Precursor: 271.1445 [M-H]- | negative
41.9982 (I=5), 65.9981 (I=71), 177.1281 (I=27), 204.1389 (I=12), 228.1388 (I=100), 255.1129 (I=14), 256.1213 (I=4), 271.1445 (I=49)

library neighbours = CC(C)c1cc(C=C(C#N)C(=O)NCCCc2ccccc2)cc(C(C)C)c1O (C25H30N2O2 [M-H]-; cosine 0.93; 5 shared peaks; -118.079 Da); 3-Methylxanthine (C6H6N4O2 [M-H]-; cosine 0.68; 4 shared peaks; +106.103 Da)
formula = C16H20N2O2
fragments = 256.1213 C15H16N2O2-; 255.1129 C15H15N2O2-; 228.1388 C15H18NO-; 204.1389 C13H18NO-; 177.1281 C12H17O-; 65.9981 C3NO-; 41.9982 CNO-
smiles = CC(C)c1cc(C=C(C#N)C(N)=O)cc(C(C)C)c1O
instrument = Orbitrap ID-X
collision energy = NCE 45
